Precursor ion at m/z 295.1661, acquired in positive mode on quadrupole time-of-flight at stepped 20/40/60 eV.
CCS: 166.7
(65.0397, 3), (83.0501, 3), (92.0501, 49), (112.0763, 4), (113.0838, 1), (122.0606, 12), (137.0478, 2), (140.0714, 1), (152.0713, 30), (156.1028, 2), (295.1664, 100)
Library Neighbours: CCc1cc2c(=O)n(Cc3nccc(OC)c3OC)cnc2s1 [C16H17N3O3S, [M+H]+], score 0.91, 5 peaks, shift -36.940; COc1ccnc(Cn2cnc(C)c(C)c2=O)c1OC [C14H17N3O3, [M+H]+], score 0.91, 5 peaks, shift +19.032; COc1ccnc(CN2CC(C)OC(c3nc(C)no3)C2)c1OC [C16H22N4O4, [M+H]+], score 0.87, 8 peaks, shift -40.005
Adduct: [M+H]+
Formula: C15H22N2O4
Fragments: 152.0713 C8H10NO2+; 122.0606 C7H8NO+; 92.0501 C6H6N+
Groups: methoxy; tertiary amine; pyridine; morpholine
Smiles: COc1ccnc(CN2CCOCC23CCOC3)c1OC
